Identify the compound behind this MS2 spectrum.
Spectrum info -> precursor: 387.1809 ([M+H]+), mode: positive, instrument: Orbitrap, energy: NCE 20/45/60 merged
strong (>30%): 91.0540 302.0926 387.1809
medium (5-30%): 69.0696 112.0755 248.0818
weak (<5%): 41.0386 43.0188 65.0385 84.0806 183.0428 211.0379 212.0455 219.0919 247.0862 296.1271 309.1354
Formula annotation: C23H22N4O2. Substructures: amide, benzene ring, piperidine, pyrazole. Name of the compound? 5-BENZYL-7-(PIPERIDINE-1-CARBONYL)-4H,5H-PYRAZOLO[1,5-A]QUINOXALIN-4-ONE. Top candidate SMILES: O=C(c1ccc2c(c1)n(Cc1ccccc1)c(=O)c1ccnn12)N1CCCCC1.
